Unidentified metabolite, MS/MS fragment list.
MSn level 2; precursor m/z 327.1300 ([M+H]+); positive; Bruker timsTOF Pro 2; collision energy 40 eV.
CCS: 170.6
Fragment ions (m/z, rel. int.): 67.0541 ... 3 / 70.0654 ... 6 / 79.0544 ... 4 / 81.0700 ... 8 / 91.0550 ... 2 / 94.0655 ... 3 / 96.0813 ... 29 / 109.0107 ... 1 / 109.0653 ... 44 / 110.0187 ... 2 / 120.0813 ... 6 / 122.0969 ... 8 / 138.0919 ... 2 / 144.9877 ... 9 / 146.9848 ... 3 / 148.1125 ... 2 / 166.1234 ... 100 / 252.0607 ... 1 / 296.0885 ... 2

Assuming [M+H]+, subtracting the adduct gives 327.1300 - 1.0073 = 326.1227 Da for the neutral.
Mass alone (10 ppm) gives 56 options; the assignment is C16H23ClN2OS, error +2.3 ppm, RDBE 6.
Interpretation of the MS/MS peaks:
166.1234 C10H16NO+, loss of C6H8ClNS
144.9877 C6H6ClS+, loss of C10H18N2O
122.0969 C8H12N+, loss of C8H12ClNOS
120.0813 C8H10N+, loss of C8H14ClNOS
109.0653 C7H9O+, loss of C9H15ClN2S
96.0813 C6H10N+, loss of C10H14ClNOS
81.0700 C6H9+, loss of C10H15ClN2OS
Parts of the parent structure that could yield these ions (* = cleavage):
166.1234 *C(=O)C1(C2CCN(C)CC2)CC1
144.9877 *CCc1ccc(Cl)s1
122.0969 *N1CCC(C2(*)CC2)CC1
120.0813 *N1CCC(C2(*)CC2)CC1
The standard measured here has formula C16H23ClN2OS and structure CN1CCC(C2(C(=O)NCCc3ccc(Cl)s3)CC2)CC1.
